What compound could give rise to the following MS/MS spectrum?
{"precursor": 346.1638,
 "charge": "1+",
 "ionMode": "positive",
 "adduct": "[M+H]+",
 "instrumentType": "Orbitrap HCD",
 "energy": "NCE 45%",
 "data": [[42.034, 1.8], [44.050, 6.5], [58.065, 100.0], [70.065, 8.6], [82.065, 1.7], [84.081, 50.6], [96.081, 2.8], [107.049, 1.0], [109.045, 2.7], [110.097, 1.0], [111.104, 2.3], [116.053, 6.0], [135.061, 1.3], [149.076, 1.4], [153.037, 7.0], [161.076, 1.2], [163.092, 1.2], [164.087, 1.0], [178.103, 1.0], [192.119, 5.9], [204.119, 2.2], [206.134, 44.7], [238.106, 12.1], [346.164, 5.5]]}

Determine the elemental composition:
C20H24FNOS
Annotated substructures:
methoxy, tertiary amine, thioether, benzene ring, piperidine, aryl fluoride
Q: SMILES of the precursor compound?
COc1ccc(SCC2CN(C)CCC2c2ccc(F)cc2)cc1
